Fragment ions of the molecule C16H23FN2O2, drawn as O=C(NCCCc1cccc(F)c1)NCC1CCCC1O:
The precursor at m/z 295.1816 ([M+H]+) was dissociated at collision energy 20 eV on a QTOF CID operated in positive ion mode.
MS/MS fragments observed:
above 30% of base peak: 277.1717,116.1076,98.0972
5-30%: 295.1821,154.1033,81.0705
